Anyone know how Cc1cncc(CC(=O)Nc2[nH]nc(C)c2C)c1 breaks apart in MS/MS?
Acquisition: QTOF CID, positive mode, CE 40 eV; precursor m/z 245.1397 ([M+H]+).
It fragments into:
77.0397 7 C6H5+
79.0555 6
95.0612 5 C5H7N2+
106.0662 19 C7H8N+
112.0878 33 C5H10N3+
134.0609 100 C8H8NO+
